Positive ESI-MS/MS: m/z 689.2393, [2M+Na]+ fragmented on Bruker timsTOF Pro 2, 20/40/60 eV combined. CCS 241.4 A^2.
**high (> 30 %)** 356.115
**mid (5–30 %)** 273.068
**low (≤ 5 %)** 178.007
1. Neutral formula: C15H19N5O2S
2. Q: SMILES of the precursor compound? Cc1ccc(NC(=O)CN(C)C(=O)CSc2nncn2C)cc1
